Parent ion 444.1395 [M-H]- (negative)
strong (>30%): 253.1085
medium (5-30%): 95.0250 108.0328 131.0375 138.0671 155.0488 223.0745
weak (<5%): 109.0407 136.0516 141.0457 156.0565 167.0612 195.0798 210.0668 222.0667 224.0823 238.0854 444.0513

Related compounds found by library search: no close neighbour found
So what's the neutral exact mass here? 445.1474
Candidate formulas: C12H22F3N9O4S (0.0 ppm), C15H32N3O6PS2 (-0.5 ppm), C20H18F3N7O2 (-1.4 ppm), C15H24FN9O2S2 (-2.4 ppm); 115 CHNOPSFCl formulas within 5 ppm
What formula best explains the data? C20H18F3N7O2
Product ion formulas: 253.1085 C14H13N4O-; 138.0671 C6H8N3O-; 95.0250 C4H3N2O-
Output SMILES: CNCc1cc(Oc2ccc3c(ccn3C(=O)Nc3cc(C(F)(F)F)n(C)n3)c2)ncn1
Name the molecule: Acrizanib
Instrument: Orbitrap ID-X, MSn scans merged into one pseudo-MS2
CE: stepped or merged NCE 15/20/40/60
